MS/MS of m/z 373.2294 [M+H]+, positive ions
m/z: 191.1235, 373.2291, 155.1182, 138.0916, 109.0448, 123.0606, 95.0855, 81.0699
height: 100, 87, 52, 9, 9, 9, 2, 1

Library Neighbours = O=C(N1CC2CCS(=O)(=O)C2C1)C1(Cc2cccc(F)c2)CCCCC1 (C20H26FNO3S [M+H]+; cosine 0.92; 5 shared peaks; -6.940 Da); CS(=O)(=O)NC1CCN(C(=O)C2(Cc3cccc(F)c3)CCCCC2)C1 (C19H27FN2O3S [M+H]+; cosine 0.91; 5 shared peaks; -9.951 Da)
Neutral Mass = 372.2213
Formula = C22H29FN2O2
Fragments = 191.1235 C13H16F+; 155.1182 C8H15N2O+; 138.0916 C8H12NO+; 123.0606 C8H8F+; 109.0448 C7H6F+
Smiles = O=C1CCC(NC(=O)C2(Cc3cccc(F)c3)CCCCC2)C2(CCC2)N1
Instrument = Bruker timsTOF Pro 2
Collision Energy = 20 eV
Ccs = 184.9
